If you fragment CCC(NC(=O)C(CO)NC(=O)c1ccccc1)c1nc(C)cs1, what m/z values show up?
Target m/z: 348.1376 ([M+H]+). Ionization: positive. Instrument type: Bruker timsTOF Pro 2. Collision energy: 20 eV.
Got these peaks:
105.034 : 16 C7H5O+
140.053 : 100 C7H10NS+
157.080 : 52 C7H13N2S+
164.071 : 23 C9H10NO2+
174.056 : 5 C10H8NO2+
191.082 : 7 C10H11N2O2+
192.066 : 16 C10H10NO3+
300.118 : 3 C16H18N3OS+
330.128 : 13 C17H20N3O2S+
348.139 : 24 C17H22N3O3S+
CCS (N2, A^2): 181.0
